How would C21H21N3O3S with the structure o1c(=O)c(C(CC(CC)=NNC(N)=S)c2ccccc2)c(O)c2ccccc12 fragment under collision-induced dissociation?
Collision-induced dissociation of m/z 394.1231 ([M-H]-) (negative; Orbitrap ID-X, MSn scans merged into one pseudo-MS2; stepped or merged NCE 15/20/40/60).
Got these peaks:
57.9751: 999 [CNS-]
377.0945: 233 [C21H17N2O3S-]
250.0620: 77
394.1210: 67 [C21H20N3O3S-]
127.0329: 61 [C5H7N2S-]
335.1383: 48 [C20H19N2O3-]
161.0235: 41 [C9H5O3-]
144.0590: 41 [C5H10N3S-]
117.0341: 39 [C8H5O-]
110.0715: 38
263.0697: 23 [C17H11O3-]
290.0808: 23 [C18H12NO3-]
